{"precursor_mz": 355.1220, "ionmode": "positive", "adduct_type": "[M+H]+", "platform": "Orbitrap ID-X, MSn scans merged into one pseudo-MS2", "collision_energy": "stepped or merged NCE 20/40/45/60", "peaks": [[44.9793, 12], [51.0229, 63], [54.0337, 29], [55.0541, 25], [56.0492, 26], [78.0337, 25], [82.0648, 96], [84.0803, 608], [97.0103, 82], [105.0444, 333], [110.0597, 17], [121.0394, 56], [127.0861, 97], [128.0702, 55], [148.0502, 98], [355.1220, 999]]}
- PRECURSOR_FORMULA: C18H19N4O2S+
- Which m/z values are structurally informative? 84.0803 = tetrahydropyridinium (piperidine type)
- Chemical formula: C18H18N4O2S
- Predicted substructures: amide, pyridine, piperidine, thiophene
- Best-matching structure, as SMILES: O=C(Cc1ccsc1)N1CCCCC1c1nc(-c2ccncc2)no1
- What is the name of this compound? 1-{2-[3-(PYRIDIN-4-YL)-1,2,4-OXADIAZOL-5-YL]PIPERIDIN-1-YL}-2-(THIOPHEN-3-YL)ETHAN-1-ONE
